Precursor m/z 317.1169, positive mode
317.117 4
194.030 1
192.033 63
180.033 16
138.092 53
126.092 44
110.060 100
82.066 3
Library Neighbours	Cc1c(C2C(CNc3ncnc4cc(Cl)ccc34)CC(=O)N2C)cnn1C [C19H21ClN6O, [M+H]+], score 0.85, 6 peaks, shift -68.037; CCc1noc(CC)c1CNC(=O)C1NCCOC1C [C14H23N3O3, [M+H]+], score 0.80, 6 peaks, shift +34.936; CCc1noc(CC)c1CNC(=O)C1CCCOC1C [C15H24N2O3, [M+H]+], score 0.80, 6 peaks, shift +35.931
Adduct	[M+H]+
Formula	C16H17ClN4O
Precursor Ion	C16H18ClN4O+
Smiles	CCc1noc(CC)c1CNc1cnc2cc(Cl)ccc2n1
Instrument	Bruker timsTOF Pro 2
Collision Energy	20 eV
Ccs	174.7
